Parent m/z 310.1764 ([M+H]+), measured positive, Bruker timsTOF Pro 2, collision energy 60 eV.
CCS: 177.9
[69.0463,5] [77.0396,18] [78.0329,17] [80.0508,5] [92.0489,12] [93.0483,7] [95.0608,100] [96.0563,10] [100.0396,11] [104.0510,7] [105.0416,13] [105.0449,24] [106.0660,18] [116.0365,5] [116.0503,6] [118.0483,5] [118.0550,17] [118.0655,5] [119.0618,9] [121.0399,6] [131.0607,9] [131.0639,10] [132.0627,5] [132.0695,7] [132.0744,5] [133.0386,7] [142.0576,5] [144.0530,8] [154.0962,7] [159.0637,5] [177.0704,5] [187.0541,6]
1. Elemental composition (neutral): C15H23N3O4
2. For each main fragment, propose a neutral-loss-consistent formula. 106.0660 C7H8N+, 105.0449 C6H5N2+, 95.0608 C5H7N2+
3. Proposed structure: COCCn1cc(C2C(C(=O)O)CC(=O)N2C(C)(C)C)cn1
